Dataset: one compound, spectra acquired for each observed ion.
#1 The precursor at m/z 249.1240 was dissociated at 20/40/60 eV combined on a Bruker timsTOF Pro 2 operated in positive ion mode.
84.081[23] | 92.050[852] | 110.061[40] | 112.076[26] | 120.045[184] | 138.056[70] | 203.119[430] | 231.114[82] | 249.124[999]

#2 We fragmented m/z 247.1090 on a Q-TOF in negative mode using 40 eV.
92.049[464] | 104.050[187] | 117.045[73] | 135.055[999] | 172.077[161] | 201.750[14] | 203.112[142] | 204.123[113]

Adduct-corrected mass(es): 248.1167 from 249.1240 as [M+H]+; 248.1163 from 247.1090 as [M-H]-.
Formula: C13H16N2O3
Fragments: from the [M-H]- precursor, 172.077 C11H10NO-, 135.055 C7H7N2O-, 117.045 C7H5N2-, 104.050 C7H6N-, 92.049 C6H6N-
Smiles: Cc1cccc(C(=O)N2CCC(C)(C(=O)O)C2)n1
